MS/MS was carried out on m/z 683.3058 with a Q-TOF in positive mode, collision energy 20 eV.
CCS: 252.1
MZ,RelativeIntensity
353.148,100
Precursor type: [2M+Na]+. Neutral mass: 330.1580. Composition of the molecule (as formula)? C18H22N2O4. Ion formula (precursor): C36H44N4NaO8+.
